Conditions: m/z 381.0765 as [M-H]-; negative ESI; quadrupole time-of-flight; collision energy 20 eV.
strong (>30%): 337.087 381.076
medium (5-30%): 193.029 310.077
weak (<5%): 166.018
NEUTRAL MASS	382.0833
FORMULA	C19H15ClN4O3
FRAGMENTS	337.087 C18H14ClN4O-, 193.029 C8H6ClN4-
NEUTRAL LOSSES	CO2 (carbon dioxide) to 337.087
GROUPS	lactone; amide; benzene ring; aryl chloride
SMILES	c12ccccc1C(=O)OC(C)(C(=O)Nc1cc(Cl)ccc1-n1cncn1)C2
